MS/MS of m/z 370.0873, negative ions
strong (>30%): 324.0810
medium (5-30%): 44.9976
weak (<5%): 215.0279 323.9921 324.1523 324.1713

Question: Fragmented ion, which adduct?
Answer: [M+HCOO]-
Question: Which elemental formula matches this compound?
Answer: C17H15N3O2S
Question: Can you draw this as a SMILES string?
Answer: COc1ccc(C(=O)NCc2ccnc(-c3cccs3)c2)cn1
Question: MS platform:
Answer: Orbitrap ID-X
Question: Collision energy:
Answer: 20% (normalized)
